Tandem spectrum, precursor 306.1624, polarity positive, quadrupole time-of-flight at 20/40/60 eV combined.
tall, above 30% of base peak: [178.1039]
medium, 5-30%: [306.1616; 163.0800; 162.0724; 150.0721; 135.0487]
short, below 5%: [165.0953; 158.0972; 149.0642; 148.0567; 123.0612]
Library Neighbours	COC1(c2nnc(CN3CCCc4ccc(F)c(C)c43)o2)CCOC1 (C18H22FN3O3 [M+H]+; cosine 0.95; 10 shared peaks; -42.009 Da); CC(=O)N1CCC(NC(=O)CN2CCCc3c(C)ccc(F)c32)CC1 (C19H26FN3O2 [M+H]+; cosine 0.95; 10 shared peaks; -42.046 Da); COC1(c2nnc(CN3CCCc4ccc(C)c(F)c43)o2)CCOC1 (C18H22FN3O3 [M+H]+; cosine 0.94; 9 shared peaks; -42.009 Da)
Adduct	[M+H]+
Formula	C16H20FN3O2
Smiles	Cc1ccc(F)c2c1CCCN2CC(=O)N1CCNC(=O)C1
